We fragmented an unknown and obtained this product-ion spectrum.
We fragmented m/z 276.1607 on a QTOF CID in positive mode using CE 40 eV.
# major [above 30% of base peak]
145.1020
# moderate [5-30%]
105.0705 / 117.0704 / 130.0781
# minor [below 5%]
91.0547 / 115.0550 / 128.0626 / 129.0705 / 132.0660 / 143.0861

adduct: [M+H]+
formula: C16H21NO3
smiles: Cc1ccc2c(c1)C(NC(=O)C1(O)CCOC1)CCC2
